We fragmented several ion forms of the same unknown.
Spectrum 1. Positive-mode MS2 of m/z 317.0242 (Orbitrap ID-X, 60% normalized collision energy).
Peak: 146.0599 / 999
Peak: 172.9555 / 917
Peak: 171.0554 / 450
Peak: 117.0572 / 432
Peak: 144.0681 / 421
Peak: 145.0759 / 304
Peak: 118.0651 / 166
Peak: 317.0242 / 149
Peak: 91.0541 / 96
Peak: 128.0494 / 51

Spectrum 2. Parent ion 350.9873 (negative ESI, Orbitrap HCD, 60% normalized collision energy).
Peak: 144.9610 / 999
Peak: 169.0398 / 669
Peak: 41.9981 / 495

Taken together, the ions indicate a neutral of 316.0169 from 317.0242 as [M+H]+; 316.0179 from 350.9873 as [M+Cl]-.
Question: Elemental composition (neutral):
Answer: C16H10Cl2N2O
Question: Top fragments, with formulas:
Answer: from the [M+H]+ precursor, 172.9555 C7H3Cl2O+; 171.0554 C10H7N2O+; 145.0759 C9H9N2+; 144.0681 C9H8N2+; 128.0494 C9H6N+
Question: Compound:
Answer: 3,4-dichloro-N-(quinolin-3-yl)benzamide
Question: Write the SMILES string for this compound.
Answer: Clc1ccc(C(=O)Nc2cnc3ccccc3c2)cc1Cl
